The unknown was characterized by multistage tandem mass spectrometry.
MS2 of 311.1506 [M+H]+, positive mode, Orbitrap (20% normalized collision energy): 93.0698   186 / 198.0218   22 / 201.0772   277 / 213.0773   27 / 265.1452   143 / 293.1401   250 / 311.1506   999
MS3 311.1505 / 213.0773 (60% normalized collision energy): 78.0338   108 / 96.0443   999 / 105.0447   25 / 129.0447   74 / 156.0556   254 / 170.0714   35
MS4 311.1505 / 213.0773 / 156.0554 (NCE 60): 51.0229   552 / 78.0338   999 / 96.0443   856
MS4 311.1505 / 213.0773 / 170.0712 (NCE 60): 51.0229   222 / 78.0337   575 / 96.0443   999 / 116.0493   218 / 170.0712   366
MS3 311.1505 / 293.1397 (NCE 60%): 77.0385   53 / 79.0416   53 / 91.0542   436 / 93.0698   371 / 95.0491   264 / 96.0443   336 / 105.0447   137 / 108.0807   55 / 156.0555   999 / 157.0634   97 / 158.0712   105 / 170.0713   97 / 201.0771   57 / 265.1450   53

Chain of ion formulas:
C17H19N4O2+, minus C6H10O gives C11H9N4O+, minus C2H3NO gives C9H6N3+
C17H19N4O2+, minus C6H10O gives C11H9N4O+, minus CHNO gives C10H8N3+
C17H19N4O2+, minus H2O gives C17H17N4O+
Formula: C17H18N4O2
Which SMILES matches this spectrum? C12CCC(O)C1N(C(=O)c1ccnc(-c3ccccn3)n1)CC2
